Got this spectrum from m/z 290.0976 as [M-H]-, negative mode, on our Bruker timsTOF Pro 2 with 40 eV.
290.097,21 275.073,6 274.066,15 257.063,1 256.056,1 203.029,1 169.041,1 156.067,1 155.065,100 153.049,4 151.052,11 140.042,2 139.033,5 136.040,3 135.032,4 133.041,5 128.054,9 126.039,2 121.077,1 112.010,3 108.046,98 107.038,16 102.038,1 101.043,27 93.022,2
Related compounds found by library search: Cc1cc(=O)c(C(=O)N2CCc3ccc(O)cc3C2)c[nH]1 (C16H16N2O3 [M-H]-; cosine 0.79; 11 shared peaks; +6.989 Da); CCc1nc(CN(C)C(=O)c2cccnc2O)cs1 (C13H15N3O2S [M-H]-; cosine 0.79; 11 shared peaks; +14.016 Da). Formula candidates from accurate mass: C12H11F2N7 (+1.6 ppm), C14H17N3O2S (+2.5 ppm), C7H20ClFN5O2P (+7.4 ppm); 35 CHNOPSFCl formulas within 10 ppm. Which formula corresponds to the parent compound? C14H17N3O2S. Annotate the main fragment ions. 275.073 C13H13N3O2S-, 274.066 C13H12N3O2S-, 155.065 C7H11N2S-, 151.052 C7H7N2O2-, 133.041 C7H5N2O-, 128.054 C6H10NS-, 108.046 C6H6NO-, 107.038 C6H5NO-. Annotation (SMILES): Cc1cc(=O)c(C(=O)NCc2csc(C(C)C)n2)c[nH]1.
